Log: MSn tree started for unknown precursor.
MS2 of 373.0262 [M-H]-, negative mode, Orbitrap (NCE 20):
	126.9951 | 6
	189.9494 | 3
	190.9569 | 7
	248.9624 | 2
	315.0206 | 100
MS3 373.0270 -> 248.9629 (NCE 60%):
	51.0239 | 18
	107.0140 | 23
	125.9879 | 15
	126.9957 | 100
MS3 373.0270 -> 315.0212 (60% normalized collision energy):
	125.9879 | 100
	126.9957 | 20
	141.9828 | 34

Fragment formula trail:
C14H14ClN2O6S- -(C6H8N2O)-> C8H6ClO5S-
C14H14ClN2O6S- -(C2H2O2)-> C12H12ClN2O4S-
Determine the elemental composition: C14H15ClN2O6S. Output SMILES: C(Oc1ccc(S(=O)(=O)Nc2c(C)noc2CC)cc1Cl)C(=O)O.
